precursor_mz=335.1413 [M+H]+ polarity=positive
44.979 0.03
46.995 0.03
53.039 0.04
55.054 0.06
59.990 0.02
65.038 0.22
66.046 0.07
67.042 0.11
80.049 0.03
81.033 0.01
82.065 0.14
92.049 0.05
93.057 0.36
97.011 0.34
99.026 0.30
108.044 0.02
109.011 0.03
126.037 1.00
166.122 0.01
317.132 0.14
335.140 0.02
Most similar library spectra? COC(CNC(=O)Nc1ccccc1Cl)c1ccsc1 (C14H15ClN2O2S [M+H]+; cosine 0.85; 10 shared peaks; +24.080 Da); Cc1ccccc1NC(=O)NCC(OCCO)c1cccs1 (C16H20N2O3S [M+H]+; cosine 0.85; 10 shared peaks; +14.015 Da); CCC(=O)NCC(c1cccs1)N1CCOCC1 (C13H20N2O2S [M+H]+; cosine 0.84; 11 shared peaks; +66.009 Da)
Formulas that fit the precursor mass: C10H16F6N6 (-0.1 ppm), C18H15FN6 (-0.6 ppm), C10H25ClFN4O3P (+1.0 ppm), C17H22N2O3S (-3.3 ppm), C7H18ClF3N10 (-4.9 ppm); 33 CHNOPSFCl formulas within 5 ppm
Which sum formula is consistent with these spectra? C17H22N2O3S
Fragment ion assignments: 317.132 C17H21N2O2S+; 126.037 C6H8NS+; 99.026 C5H7S+; 97.011 C5H5S+; 93.057 C6H7N+; 82.065 C5H8N+; 66.046 C5H6+; 65.038 C5H5+
Structure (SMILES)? CCCCOc1ccc(NC(=O)NCC(O)c2cccs2)cc1
Which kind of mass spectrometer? Orbitrap ID-X, MSn scans merged into one pseudo-MS2
CE: NCE 20/40/45/60 merged
